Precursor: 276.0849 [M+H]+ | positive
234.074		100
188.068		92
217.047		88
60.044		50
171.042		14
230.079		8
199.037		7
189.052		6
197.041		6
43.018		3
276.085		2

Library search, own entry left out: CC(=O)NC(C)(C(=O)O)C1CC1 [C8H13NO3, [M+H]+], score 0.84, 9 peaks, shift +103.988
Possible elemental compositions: C7H18FN3O3S2 (+1.0 ppm), C9H13F4NO4 (-1.6 ppm), C12H12F3NO3 (+2.5 ppm); 14 CHNOPSFCl formulas within 5 ppm
Formula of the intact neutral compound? C12H12F3NO3
Major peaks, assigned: 234.074 C10H11F3NO2+, 217.047 C10H8F3O2+, 188.068 C9H9F3N+, 171.042 C9H6F3+, 60.044 C2H6NO+
What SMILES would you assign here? CC(=O)NC(C)(C(=O)O)c1cccc(C(F)(F)F)c1
Structure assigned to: 2-acetamido-2-[3-(trifluoromethyl)phenyl]propanoic acid
Which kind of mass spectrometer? Orbitrap ID-X
Which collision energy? 20% (normalized)
